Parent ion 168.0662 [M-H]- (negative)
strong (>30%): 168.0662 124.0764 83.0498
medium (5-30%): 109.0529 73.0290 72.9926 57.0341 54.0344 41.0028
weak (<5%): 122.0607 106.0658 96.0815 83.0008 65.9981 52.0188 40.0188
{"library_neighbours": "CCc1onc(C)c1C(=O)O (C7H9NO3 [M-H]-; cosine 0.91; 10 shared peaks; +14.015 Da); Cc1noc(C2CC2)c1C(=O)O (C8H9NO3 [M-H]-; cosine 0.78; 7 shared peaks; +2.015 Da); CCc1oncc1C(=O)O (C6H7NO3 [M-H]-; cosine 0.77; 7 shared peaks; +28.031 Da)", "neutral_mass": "169.0739", "formula": "C8H11NO3", "fragments": "124.0764 C7H10NO-, 109.0529 C6H7NO-, 54.0344 C3H4N-", "name": "5-isopropyl-3-methylisoxazole-4-carboxylic acid", "smiles": "Cc1noc(C(C)C)c1C(=O)O", "instrument": "Orbitrap ID-X", "collision_energy": "NCE 15%"}
